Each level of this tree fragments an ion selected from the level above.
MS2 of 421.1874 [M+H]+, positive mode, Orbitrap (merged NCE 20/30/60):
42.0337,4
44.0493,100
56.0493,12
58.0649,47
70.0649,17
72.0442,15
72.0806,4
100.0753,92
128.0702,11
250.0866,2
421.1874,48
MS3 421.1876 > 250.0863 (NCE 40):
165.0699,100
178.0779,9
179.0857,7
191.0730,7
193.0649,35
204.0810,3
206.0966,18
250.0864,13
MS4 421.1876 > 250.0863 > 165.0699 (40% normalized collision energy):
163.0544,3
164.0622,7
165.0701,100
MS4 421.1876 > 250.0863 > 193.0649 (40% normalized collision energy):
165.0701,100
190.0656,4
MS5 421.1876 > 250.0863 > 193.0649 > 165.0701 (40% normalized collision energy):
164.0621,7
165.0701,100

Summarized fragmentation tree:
C23H25N4O4+ -(C7H13N3O2)-> C16H12NO2+ -(C2H3NO)-> C14H9O+ -(CO)-> C13H9+
1. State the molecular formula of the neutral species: C23H24N4O4
2. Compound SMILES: c1(=O)oc2ccc(-c3ccc(CC(C#N)NC(=O)C4CNCCCO4)cc3)cc2n1C
3. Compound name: brensocatib
